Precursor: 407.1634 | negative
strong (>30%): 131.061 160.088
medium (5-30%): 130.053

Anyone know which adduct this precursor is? [M-H]-
Candidate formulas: C21H21FN6O2 (-0.8 ppm), C13H25FN8O4S (+0.8 ppm), C17H32ClF3O3S (-1.5 ppm), C11H30FN6O5PS (-3.3 ppm), C17H30Cl2F4N2 (-3.8 ppm); 74 CHNOPSFCl formulas within 5 ppm
Deduce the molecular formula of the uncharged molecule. C21H21FN6O2
Precursor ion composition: C21H20FN6O2-
Give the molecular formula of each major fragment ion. 160.088 C9H10N3-, 131.061 C8H7N2-
What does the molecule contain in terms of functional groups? amide, secondary amine, benzene ring, pyridine, imidazole, aryl fluoride
What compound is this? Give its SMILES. O=C(NCc1ncccc1F)c1coc(CCNCCc2nc3ccccc3[nH]2)n1
Instrument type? Orbitrap ID-X, MSn scans merged into one pseudo-MS2
Energy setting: stepped or merged NCE 15/20/40/60
